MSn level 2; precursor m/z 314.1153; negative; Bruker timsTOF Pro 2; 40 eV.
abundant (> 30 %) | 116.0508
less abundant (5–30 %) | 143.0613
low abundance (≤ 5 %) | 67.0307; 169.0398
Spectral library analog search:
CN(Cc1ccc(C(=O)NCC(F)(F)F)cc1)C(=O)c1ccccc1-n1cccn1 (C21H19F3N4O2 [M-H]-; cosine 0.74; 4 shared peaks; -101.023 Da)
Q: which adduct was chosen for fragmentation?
[M-H]-
Molecular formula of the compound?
C16H17N3O4
Structural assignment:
O=C(O)CC1CN(C(=O)c2ccccc2-n2cccn2)CCO1
